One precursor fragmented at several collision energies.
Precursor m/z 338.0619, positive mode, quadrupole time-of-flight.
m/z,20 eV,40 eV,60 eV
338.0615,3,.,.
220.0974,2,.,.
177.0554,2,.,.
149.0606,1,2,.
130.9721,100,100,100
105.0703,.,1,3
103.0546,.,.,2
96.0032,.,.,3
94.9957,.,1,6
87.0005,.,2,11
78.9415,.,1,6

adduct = [M+H]+
formula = C16H16ClNO3S
smiles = CN(Cc1ccc(Cl)s1)C(=O)CCc1ccc(C(=O)O)cc1
